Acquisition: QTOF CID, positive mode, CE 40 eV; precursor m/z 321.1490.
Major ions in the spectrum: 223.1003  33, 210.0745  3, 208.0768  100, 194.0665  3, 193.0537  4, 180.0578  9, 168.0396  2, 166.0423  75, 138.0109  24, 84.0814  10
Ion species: [M+H]+. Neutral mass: 320.1404. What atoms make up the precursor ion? C16H22ClN4O+. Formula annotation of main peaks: 223.1003 C12H16ClN2+; 166.0423 C9H9ClN+; 138.0109 C7H5ClN+. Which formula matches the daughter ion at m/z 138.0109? C7H5ClN+. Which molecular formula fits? C16H21ClN4O. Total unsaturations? 8. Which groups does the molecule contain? tertiary amine, aniline nitrogen, benzene ring, piperazine, aryl chloride. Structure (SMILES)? CCc1nnc(CN2CCN(c3cccc(Cl)c3)CC2C)o1.
